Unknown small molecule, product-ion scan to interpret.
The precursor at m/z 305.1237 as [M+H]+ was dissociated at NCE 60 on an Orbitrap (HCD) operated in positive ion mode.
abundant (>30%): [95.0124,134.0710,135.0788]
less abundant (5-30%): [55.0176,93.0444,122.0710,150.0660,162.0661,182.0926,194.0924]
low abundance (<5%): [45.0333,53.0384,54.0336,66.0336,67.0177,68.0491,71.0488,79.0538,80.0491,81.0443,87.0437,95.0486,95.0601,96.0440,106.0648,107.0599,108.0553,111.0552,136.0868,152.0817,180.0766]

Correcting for [M+H]+, the parent compound comes out at 305.1237 - 1.0073 = 304.1164 Da.
Candidates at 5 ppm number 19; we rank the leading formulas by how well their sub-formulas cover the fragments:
C14H16N4O4 -2.4 ppm, 100%
C9H17ClN8O2 +0.4 ppm, 98%
C12H18F2N4OS -1.7 ppm, 66%
Candidate C14H16N4O4 preferred (-2.4 ppm, RDBE 9); candidates such as C9H17ClN8O2 achieve the same coverage only with more heteroatom kinds.
Formulas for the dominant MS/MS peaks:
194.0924 C9H12N3O2+, loss of C5H5NO2
135.0788 C7H9N3+, loss of C7H8NO4
134.0710 C7H8N3+, loss of C7H9NO4
122.0710 C6H8N3+, loss of C8H9NO4
95.0124 C5H3O2+, loss of C9H14N4O2
93.0444 C5H5N2+, loss of C9H12N2O4
55.0176 C3H3O+, loss of C11H14N4O3
Assigned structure COC(=O)C1CCc2nnc(CNC(=O)c3ccco3)n2C1; molecular formula C14H16N4O4.
